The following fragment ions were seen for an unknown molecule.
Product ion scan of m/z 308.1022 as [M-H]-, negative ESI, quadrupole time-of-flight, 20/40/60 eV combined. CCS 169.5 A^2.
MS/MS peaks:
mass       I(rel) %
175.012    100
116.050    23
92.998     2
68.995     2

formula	C15H14F3N3O
smiles	CC1Cc2ccccc2N1C(=O)Cn1ccc(C(F)(F)F)n1
